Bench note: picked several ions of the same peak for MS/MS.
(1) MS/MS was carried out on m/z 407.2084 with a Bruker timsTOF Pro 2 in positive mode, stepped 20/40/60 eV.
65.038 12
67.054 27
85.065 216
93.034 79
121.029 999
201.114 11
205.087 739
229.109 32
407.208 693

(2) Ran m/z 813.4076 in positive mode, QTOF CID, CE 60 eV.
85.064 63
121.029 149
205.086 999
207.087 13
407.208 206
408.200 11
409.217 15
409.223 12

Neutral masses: 406.2011 from 407.2084 as [M+H]+; 406.2002 from 813.4076 as [2M+H]+.
Formula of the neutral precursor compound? C23H26N4O3
Major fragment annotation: from the [M+H]+ precursor, 229.109 C12H13N4O+; 205.087 C12H13O3+; 121.029 C7H5O2+; 93.034 C6H5O+; 85.065 C5H9O+
Structure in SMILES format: O=C(c1ccc(OCC2CCCO2)cc1)N1CCC(c2nnc3ccccn23)CC1
